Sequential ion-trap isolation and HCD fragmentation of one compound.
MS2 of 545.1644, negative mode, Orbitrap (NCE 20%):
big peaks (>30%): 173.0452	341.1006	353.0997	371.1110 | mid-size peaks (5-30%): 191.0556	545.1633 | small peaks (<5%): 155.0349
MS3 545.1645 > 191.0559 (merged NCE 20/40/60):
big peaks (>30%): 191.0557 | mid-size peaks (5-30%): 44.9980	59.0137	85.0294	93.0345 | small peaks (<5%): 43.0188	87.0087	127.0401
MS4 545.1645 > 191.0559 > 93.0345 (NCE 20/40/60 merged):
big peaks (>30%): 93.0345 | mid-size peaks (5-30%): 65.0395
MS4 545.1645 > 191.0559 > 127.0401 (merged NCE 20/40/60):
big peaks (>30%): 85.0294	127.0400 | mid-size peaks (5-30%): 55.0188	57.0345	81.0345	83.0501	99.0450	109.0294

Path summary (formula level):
C27H29O12- -(C20H18O6)-> C7H11O6- -(CH6O5)-> C6H5O-
C27H29O12- -(C20H18O6)-> C7H11O6- -(CH4O3)-> C6H7O3-
Which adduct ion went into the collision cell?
[M-H]-
What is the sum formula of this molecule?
C27H30O12
Propose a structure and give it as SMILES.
COc1cc(C2Oc3c(OC)cc(C=CC(=O)OC4CC(O)(C(=O)O)CC(O)C4O)cc3C2CO)ccc1O
